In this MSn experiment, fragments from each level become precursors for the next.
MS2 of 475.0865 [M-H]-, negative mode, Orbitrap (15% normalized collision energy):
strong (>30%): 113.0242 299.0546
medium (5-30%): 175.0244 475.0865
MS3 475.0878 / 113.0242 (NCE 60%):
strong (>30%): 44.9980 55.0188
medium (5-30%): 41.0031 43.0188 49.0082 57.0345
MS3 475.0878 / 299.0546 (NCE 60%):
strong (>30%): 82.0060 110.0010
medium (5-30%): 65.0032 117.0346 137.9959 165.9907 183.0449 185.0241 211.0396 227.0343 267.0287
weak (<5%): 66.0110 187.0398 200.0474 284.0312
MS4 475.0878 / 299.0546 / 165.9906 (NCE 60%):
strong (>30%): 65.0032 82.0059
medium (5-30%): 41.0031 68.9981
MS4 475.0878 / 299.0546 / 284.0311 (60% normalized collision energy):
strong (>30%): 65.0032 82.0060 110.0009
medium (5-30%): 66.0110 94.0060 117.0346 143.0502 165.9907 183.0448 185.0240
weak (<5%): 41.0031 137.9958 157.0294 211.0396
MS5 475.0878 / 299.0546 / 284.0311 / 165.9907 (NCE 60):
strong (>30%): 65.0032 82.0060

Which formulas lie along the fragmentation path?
C22H19O12-, minus C17H14O9 gives C5H5O3-
C22H19O12-, minus C6H8O6 gives C16H11O6-, minus CH3 gives C15H8O6-
Formula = C22H20O12
Smiles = COc1c(OC2OC(C(=O)O)C(O)C(O)C2O)cc2oc(-c3ccccc3O)cc(=O)c2c1O
